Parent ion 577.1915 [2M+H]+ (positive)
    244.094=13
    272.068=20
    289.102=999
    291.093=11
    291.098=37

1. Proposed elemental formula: C15H16N2O2S
2. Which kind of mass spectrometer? Bruker timsTOF Pro 2
3. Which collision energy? 20 eV
4. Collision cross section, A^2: 240.5
